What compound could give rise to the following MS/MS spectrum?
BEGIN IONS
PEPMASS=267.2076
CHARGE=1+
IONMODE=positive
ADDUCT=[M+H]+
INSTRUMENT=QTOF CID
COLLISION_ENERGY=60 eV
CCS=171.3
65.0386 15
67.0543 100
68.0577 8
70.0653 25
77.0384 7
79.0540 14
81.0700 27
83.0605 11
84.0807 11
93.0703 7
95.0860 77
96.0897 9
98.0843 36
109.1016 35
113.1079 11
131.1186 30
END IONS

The [M+H]+ assignment implies a neutral mass of 267.2076 - 1.0073 = 266.2003 Da.
My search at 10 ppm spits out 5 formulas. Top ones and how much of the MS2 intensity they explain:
C8H26N8S +0.8 ppm, 20%
C12H27FN2O3 -0.9 ppm, 7%
C15H26N2O2 +3.4 ppm, 96%
C10H27ClN6 +6.6 ppm, 0%
C8H23FN8O +9.2 ppm, 27%
Given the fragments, C15H26N2O2 is the most plausible formula (+3.4 ppm; RDBE 4).
Sub-formulas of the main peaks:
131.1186 C6H15N2O+, loss of C9H12O
109.1016 C8H13+, loss of C7H14N2O2
98.0843 C5H10N2+, loss of C10H17O2
95.0860 C7H11+, loss of C8H16N2O2
81.0700 C6H9+, loss of C9H18N2O2
70.0653 C4H8N+, loss of C11H19NO2
67.0543 C5H7+, loss of C10H20N2O2
Substructures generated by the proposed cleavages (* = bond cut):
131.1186 *N1CCN(C)CC1CO
109.1016 *CC1CC2CCC1C2
98.0843 *C1CN(C)CCN1*
95.0860 *C1CC2CCC1C2
Record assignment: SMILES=CN1CCN(C(=O)CC2CC3CCC2C3)C(CO)C1; formula=C15H26N2O2
